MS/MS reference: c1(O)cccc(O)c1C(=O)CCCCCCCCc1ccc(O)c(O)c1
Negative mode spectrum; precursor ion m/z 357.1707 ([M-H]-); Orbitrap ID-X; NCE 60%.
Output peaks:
m/z 247.134 67; 245.155 4; 219.139 3; 135.008 3; 122.037 11; 109.029 100; 108.021 4; 91.018 2; 67.018 3; 65.039 8
